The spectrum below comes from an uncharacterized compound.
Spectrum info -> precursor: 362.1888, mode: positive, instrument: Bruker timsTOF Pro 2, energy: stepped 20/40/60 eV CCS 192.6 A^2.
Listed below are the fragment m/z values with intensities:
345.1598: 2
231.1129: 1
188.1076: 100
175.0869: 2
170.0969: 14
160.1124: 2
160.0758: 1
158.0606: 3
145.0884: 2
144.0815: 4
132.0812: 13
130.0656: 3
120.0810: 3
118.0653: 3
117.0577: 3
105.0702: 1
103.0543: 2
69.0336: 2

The [M+H]+ assignment implies a neutral mass of 362.1888 - 1.0073 = 361.1815 Da.
Searched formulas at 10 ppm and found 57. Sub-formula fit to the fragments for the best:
C21H28ClNO2 +1.8 ppm, 95%
C20H28NO3P +2.3 ppm, 95%
C19H27N3O2S -2.4 ppm, 96%
C19H24FN3O3 +3.7 ppm, 96%
C22H23N3O2 +6.9 ppm, 96%
Tied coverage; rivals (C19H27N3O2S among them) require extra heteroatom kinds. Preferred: C22H23N3O2, +6.9 ppm, RDBE 13.
Interpreting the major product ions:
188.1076 C12H14NO+, loss of C10H10N2O
170.0969 C12H12N+, loss of C10H12N2O2
144.0815 C10H10N+, loss of C12H14N2O2
132.0812 C9H10N+, loss of C13H14N2O2
130.0656 C9H8N+, loss of C13H16N2O2
120.0810 C8H10N+, loss of C14H14N2O2
For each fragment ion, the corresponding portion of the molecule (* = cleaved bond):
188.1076 *C(C)c1cccc(N2CCCC2=O)c1
132.0812 *c1cc2cc(C)ccc2[nH]1
130.0656 *c1cc2cc(C)ccc2[nH]1
120.0810 *NC(C)c1cccc(*)c1
Output: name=5-methyl-N-{1-[3-(2-oxopyrrolidin-1-yl)phenyl]ethyl}-1H-indole-2-carboxamide; formula=C22H23N3O2; smiles=Cc1ccc2[nH]c(C(=O)NC(C)c3cccc(N4CCCC4=O)c3)cc2c1
